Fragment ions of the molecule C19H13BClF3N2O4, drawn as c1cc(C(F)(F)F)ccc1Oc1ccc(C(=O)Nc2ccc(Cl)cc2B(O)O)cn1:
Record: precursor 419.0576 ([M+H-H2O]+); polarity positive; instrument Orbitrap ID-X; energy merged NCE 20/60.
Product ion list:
mz: [419.058, 220.033, 172.037, 238.048, 248.028, 129.010, 173.017, 185.064, 139.006, 204.021, 173.033, 145.026, 257.029, 266.043, 210.053, 232.034, 391.063, 373.053, 163.036, 237.064]
intensity: [1.00, 0.74, 0.63, 0.51, 0.45, 0.32, 0.31, 0.20, 0.20, 0.17, 0.17, 0.16, 0.15, 0.13, 0.08, 0.06, 0.06, 0.06, 0.06, 0.06]
assignment: ["C19H12BClF3N2O3+", null, null, "C12H7F3NO+", null, null, null, null, null, null, null, "C7H4F3+", "C12H7BClN2O2+", "C13H7F3NO2+", "C11H7F3N+", null, "C18H12BClF3N2O2+", "C18H10BClF3N2O+", "C7H6F3O+", null]
